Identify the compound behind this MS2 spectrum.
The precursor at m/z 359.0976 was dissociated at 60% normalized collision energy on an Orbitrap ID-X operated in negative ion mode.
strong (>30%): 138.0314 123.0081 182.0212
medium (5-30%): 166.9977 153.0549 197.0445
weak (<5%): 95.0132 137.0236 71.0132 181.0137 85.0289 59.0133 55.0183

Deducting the [M-H]- adduct from the precursor gives 359.0976 + 1.0073 = 360.1049 Da.
There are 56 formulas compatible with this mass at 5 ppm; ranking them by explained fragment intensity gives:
C16H21FO6S +1.6 ppm, 100%
C15H20O10 -2.1 ppm, 100%
C10H17N8O5P -3.0 ppm, 100%
C14H15F3N4O4 +0.9 ppm, 91%
C11H17ClN8O4 -3.5 ppm, 89%
Result: C15H20O10 (-2.1 ppm, RDBE 6). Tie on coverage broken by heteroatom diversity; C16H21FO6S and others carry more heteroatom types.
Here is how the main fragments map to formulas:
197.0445 C9H9O5-, loss of an anhydrohexose (C6H10O5)
182.0212 C8H6O5-, loss of C7H13O5
153.0549 C8H9O3-, loss of C7H10O7
138.0314 C7H6O3-, loss of C8H13O7
123.0081 C6H3O3-, loss of C9H16O7
Substructures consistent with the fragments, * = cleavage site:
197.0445 *Oc1c(OC)cc(C(=O)O)cc1OC
153.0549 *Oc1c(OC)cc(*)cc1OC
Is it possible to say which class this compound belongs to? Tannins
Which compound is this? Glucosyringic acid, C15H20O10, SMILES COc1cc(C(=O)O)cc(OC)c1OC1OC(CO)C(O)C(O)C1O.
